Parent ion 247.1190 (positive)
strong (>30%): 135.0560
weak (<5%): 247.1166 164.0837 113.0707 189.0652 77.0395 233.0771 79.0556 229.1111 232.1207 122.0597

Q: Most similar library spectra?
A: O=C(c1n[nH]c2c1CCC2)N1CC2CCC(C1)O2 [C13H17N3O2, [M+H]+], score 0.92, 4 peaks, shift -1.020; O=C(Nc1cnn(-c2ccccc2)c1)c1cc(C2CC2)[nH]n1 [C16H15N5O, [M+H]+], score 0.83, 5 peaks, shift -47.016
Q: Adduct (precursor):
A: [M+H]+
Q: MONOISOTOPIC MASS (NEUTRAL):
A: 246.1117
Q: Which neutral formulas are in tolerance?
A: C12H14N4O2 (+0.2 ppm), C12H22OS2 (+2.1 ppm), C9H15FN4O3 (-4.4 ppm), C11H18O6 (+5.6 ppm), C10H19N2O3P (-6.5 ppm); 11 CHNOPSFCl formulas within 10 ppm
Q: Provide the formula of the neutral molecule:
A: C12H14N4O2
Q: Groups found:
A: amide; pyrazole
Q: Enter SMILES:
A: Cc1cc(CNC(=O)c2cc(C3CC3)[nH]n2)on1
Q: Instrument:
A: Bruker timsTOF Pro 2
Q: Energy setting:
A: 20 eV
Q: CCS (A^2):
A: 159.7
